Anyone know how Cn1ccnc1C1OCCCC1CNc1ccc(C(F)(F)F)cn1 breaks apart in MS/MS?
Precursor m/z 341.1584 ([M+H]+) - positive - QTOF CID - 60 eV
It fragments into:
strong (>30%): 107.061 [C6H7N2+] 121.077 122.084 146.022 [C6H3F3N+] 149.108 167.119 [C9H15N2O+] 175.049 [C7H6F3N2+]
medium (5-30%): 81.046 83.061 [C4H7N2+] 95.061 96.069 [C5H8N2+] 109.076 [C6H9N2+] 119.061 120.069 126.016 133.077 134.084 [C8H10N2+] 135.091 [C8H11N2+] 147.092 [C9H11N2+] 148.038 [C6H5F3N+]
Collision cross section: 174.7
